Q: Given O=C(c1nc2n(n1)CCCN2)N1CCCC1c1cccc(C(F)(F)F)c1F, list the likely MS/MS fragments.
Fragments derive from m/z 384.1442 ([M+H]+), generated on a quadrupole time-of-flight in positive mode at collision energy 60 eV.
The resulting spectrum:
95.024 = 3 | 123.031 = 37 | 133.045 = 3 | 147.061 = 4 | 148.069 = 8 | 151.062 = 100 | 177.033 = 13 | 177.051 = 3 | 182.034 = 3 | 197.057 = 3
CCS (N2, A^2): 179.7
